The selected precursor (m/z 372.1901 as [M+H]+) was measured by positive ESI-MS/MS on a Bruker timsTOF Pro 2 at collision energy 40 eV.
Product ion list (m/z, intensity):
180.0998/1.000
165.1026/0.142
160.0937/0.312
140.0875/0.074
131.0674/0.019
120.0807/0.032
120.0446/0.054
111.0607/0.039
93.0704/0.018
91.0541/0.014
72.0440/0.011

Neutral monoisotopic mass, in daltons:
371.1821
What's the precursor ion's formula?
C18H25F3N3O2+
Assigned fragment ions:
180.0998 C8H13F3N+, 165.1026 C9H13N2O+, 160.0937 C8H12F2N+
Suggest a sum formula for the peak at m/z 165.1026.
C9H13N2O+
Neutral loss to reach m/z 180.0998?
C10H12N2O2
Assigned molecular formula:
C18H24F3N3O2
Rings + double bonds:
7
Which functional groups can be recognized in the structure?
amide; tertiary amine; benzene ring; pyrrolidine; trifluoromethyl
Please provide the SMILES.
CN(C)C(=O)c1cccc(NC(=O)CN2CCC(C(F)(F)F)C2(C)C)c1
